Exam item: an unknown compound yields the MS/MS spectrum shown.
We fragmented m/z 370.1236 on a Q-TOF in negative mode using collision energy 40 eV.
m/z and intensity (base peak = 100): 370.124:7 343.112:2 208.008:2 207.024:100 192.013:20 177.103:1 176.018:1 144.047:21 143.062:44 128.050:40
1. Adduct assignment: [M-H]-
2. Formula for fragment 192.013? C9H6NO2S-
3. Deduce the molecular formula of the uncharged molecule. C19H21N3O3S
4. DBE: 11
5. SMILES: Cc1c(C2CCCCC2)noc1NS(=O)(=O)c1cccc2cnccc12
